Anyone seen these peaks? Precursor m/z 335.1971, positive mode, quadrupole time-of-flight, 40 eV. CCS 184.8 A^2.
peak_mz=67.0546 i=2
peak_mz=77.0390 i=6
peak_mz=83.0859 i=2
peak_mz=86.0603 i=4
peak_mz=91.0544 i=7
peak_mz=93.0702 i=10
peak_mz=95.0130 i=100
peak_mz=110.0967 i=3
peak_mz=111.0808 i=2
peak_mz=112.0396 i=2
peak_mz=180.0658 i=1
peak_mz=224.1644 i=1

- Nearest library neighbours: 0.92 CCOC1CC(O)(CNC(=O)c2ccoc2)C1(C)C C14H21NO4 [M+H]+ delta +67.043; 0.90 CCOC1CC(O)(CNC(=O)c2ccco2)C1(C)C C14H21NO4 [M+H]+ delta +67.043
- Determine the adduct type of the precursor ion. [M+H]+
- Mass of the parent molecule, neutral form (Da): 334.1893
- Possible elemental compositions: C18H26N2O4 (+1.7 ppm), C11H23F5N6 (-1.8 ppm), C21H25F3 (-3.0 ppm), C17H31ClO4 (-3.8 ppm), C14H22N8O2 (+9.7 ppm); 28 CHNOPSFCl formulas within 10 ppm
- Elemental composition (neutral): C18H26N2O4
- Hydrogen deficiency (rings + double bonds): 7
- Please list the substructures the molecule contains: amide, furan
- Connectivity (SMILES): CCOC1CC(NC(=O)CCCNC(=O)c2ccco2)C12CCC2
